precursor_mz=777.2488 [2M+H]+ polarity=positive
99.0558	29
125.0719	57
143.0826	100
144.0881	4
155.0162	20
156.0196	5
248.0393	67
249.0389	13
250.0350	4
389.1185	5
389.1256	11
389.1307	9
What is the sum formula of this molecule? C18H20N4O4S. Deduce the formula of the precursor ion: C36H41N8O8S2+. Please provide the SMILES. Cc1ccc(S(=O)(=O)n2ccc(C(=O)N3CC(N4CCNC4=O)C3)c2)cc1. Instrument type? Bruker timsTOF Pro 2. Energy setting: 60 eV. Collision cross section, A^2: 272.7.
